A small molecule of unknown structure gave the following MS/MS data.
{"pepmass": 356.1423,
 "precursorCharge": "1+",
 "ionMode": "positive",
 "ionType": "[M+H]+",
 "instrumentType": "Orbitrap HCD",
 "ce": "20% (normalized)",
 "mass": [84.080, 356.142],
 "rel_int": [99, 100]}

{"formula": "C19H21N3O2S", "smiles": "O=C(CN1CCCC1)N1N=C(c2cccs2)CC1c1ccc(O)cc1"}
